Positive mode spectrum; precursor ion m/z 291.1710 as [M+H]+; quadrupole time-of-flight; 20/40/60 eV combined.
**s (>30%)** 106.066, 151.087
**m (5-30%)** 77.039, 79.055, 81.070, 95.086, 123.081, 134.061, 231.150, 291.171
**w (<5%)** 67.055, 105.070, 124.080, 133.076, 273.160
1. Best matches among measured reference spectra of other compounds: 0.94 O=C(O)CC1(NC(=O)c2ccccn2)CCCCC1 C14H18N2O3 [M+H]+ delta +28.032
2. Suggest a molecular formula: C16H22N2O3
3. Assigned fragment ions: 151.087 C8H11N2O+; 134.061 C8H8NO+; 123.081 C8H11O+; 106.066 C7H8N+; 95.086 C7H11+; 81.070 C6H9+; 79.055 C6H7+; 77.039 C6H5+
4. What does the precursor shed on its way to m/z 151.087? C8H12O2
5. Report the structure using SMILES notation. CCc1ccnc(C(=O)NC2(CC(=O)O)CCCCC2)c1
